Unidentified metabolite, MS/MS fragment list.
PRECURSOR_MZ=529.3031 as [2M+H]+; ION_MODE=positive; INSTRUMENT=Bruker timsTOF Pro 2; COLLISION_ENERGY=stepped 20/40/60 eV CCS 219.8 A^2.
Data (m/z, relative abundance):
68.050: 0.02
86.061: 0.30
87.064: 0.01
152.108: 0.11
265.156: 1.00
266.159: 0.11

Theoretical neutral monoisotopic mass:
264.1474
What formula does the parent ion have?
C28H41N4O6+
Proposed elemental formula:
C14H20N2O3
DBE:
6
Key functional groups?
amide; alcohol; secondary amine; benzene ring; pyrrolidine
Name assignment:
4-hydroxy-N-[2-(4-methylphenoxy)ethyl]pyrrolidine-2-carboxamide
Please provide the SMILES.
Cc1ccc(OCCNC(=O)C2CC(O)CN2)cc1
